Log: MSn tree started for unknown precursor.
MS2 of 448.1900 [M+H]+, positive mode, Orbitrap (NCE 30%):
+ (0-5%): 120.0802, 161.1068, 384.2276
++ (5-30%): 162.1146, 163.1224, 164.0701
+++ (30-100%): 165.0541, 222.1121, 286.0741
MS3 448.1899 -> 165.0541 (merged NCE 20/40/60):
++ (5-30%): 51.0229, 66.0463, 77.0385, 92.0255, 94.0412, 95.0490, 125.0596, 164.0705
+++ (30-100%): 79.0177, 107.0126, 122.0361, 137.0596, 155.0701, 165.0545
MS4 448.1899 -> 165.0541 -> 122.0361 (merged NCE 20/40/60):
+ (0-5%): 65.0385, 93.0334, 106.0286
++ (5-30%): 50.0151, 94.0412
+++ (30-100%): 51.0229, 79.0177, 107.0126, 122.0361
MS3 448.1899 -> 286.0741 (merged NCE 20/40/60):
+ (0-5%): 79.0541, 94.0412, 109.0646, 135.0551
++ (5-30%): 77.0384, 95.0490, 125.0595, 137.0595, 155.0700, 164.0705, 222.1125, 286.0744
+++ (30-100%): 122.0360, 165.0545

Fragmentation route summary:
C22H30N3O5S+ -(C13H21N3O2S)-> C9H9O3+ -(C2H3O)-> C7H6O2+
C22H30N3O5S+ -(C10H14N2)-> C12H16NO5S+
- Top-ranked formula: C22H29N3O5S
- Resolved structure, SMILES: COc1cc(OC)cc(C(=O)NCCCS(=O)(=O)N2CCN(c3ccccc3)CC2)c1
